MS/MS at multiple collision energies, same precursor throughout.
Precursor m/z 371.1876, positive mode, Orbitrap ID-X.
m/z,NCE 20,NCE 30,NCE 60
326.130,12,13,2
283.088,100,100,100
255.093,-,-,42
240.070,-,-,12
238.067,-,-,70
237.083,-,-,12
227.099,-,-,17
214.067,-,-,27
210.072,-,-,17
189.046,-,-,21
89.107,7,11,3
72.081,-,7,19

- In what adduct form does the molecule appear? [M+H]+
- Can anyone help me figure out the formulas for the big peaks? 326.130 C18H17FN3O2+, 283.088 C16H12FN2O2+, 255.093 C15H12FN2O+, 240.070 C14H9FN2O+, 238.067 C15H9FNO+, 237.083 C15H10FN2+, 227.099 C14H12FN2+, 210.072 C14H9FN+
- Predicted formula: C20H23FN4O2
- Compound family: Indoles and derivatives / Indolines
- Report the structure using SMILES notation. CCNCCNC(=O)c1c(C)[nH]c(C=C2C(=O)Nc3ccc(F)cc32)c1C
- Compound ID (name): N-Desethyl Sunitinib
